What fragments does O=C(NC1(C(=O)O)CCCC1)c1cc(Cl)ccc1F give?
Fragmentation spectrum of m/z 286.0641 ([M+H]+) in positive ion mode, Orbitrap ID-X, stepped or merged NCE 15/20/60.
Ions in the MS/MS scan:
strong (>30%): 156.985 240.058
medium (5-30%): 268.053 286.064
weak (<5%): 84.080 111.024 147.000
